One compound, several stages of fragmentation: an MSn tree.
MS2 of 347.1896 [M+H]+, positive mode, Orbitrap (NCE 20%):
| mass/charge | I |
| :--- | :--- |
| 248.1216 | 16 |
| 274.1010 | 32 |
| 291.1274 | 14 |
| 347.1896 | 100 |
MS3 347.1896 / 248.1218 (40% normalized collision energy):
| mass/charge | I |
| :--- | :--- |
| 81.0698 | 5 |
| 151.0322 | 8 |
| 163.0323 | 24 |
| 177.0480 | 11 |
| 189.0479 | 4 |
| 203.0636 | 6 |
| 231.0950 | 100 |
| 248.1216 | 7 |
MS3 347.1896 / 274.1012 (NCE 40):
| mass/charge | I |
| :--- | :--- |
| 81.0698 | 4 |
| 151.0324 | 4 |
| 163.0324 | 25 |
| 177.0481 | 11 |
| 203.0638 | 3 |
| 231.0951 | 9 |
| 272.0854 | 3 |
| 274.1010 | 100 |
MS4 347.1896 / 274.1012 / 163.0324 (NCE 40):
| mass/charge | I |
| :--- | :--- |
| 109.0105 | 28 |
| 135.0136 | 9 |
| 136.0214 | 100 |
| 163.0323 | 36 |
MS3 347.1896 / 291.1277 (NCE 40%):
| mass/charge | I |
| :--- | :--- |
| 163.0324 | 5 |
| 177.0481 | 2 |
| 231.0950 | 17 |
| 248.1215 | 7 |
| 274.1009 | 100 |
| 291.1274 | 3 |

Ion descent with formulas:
C18H27N4OS+, minus C5H9NO gives C13H18N3S+
C18H27N4OS+, minus C4H11N gives C14H16N3OS+, minus C6H9NO gives C8H7N2S+
C18H27N4OS+, minus C4H8 gives C14H19N4OS+
{"formula": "C18H26N4OS", "smiles": "CC(C)(C)NC(=O)NCC1CCN(c2nc3ccccc3s2)CC1"}
